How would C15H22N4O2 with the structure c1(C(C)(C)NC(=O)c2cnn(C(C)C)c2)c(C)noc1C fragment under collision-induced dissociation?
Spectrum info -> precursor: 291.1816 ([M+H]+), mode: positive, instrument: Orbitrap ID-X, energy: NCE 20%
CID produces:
m/z	INTENSITY	Ion
96.0806	4	C6H10N+
112.0504	3	C4H6N3O+
137.0708	17	C7H9N2O+
138.0912	100	C8H12NO+
154.0974	52	C7H12N3O+
194.1287	3	C10H16N3O+
291.1816	14	C15H23N4O2+
